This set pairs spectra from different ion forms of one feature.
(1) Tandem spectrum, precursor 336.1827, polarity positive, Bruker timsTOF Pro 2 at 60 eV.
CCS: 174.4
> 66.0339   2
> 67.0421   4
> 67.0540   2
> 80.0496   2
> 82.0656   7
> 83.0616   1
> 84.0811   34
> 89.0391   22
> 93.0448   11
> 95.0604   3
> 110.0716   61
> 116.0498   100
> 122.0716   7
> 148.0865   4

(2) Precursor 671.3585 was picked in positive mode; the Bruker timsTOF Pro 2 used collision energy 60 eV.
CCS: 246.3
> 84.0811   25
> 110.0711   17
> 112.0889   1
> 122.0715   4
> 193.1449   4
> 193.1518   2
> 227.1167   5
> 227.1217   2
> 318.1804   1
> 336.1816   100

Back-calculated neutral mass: 335.1754 from 336.1827 as [M+H]+, 335.1756 from 671.3585 as [2M+H]+.
{"formula": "C19H21N5O", "fragments": "from the [2M+H]+ precursor, 336.1816 C19H22N5O+, 227.1167 C14H15N2O+, 193.1449 C10H17N4+, 110.0711 C5H8N3+, 84.0811 C5H10N+", "smiles": "Cc1ccc(NC2CCN(C(=O)Cc3ccc(C#N)cc3)CC2)nn1", "name": "4-(2-{4-[(6-methylpyridazin-3-yl)amino]piperidin-1-yl}-2-oxoethyl)benzonitrile"}
